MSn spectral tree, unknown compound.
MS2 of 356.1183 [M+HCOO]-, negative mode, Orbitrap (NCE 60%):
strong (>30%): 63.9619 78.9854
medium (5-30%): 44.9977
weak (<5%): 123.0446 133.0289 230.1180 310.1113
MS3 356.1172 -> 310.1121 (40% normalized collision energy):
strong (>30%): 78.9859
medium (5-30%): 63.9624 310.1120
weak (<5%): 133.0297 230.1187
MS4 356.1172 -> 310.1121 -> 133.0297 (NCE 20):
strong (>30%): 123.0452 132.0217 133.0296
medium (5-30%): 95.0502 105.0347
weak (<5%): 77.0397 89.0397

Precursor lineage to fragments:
C16H22NO6S- -(CH2O2)-> C15H20NO4S- -(C7H15NO2S)-> C8H5O2-
Composition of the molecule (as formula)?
C15H21NO4S
Structure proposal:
Oc1ccc(CC(=O)N2CCCC(S(C)(=O)=O)CC2)cc1
